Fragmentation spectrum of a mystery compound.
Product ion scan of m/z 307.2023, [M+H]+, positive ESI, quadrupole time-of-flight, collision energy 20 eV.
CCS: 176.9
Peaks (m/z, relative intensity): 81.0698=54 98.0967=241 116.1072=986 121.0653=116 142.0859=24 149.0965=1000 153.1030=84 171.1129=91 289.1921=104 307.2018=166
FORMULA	C17H26N2O3
SMILES	CCOc1ccc(CNC(=O)NCC2CCCC2O)cc1C
